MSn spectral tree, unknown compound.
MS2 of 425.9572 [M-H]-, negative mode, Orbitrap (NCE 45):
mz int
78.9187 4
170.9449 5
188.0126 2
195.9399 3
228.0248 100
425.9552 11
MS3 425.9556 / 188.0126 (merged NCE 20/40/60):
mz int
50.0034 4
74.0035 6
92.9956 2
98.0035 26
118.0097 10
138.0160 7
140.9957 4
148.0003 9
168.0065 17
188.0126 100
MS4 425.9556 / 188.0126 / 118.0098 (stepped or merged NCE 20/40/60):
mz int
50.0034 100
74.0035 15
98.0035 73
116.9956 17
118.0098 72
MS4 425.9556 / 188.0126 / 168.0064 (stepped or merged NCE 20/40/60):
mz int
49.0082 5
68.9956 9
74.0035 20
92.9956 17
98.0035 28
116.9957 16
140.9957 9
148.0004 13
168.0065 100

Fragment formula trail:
C15H7BrF6NO2-, minus C7H5BrF2O2 gives C8H2F4N-, minus FH gives C8HF3N-
Determine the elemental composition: C15H8BrF6NO2
Identify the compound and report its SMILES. O=C(Nc1cc(C(F)(F)F)ccc1C(F)(F)F)c1cc(Br)ccc1O
